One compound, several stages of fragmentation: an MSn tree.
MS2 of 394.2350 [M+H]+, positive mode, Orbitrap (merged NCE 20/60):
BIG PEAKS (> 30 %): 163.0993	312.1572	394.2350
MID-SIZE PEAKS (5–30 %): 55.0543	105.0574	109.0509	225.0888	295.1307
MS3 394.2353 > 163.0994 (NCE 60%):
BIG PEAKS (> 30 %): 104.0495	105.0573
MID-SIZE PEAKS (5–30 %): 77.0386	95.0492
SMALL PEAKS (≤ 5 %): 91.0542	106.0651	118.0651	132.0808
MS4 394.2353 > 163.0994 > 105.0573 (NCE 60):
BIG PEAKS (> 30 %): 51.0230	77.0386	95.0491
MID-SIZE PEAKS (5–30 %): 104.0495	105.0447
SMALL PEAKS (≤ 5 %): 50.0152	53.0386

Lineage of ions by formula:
C21H28N7O+ -(C11H15N6)-> C10H13NO+ -(C3H6O)-> C7H7N+
Identify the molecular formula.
C21H27N7O
Chemical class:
Morpholines
Predicted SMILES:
c1nc2nc(Nc3ccc(N4CCOCC4)cc3)nc(NC3CCCCC3)c2[nH]1
Which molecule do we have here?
Reversine
